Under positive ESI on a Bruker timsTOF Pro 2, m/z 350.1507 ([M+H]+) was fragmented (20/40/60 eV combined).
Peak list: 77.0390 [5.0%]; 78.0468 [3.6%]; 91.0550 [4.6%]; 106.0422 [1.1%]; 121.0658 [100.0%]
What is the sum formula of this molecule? C20H19N3O3
Annotated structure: O=C(Nc1ccn(Cc2ccc(OC)cc2)n1)C1COc2ccccc21
